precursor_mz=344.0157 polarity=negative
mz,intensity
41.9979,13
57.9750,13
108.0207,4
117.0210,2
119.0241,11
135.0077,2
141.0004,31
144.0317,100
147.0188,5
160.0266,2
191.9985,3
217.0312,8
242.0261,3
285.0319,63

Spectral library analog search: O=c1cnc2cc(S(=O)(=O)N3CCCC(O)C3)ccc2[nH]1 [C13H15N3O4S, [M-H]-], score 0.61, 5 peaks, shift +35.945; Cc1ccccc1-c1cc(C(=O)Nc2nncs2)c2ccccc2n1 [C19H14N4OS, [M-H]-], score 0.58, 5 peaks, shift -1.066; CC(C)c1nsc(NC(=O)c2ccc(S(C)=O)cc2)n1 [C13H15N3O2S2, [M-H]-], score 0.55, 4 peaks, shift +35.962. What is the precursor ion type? [M-H]-. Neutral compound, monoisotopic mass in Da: 345.0242. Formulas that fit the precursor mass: C18H7F4NS (-1.6 ppm), C15H11N3O3S2 (-3.5 ppm), C9H10F3N3O6S (-3.7 ppm); 57 CHNOPSFCl formulas within 5 ppm. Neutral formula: C15H11N3O3S2. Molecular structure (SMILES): O=C(Nc1nncs1)c1ccc(S(=O)(=O)c2ccccc2)cc1. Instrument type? Orbitrap ID-X. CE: NCE 60.
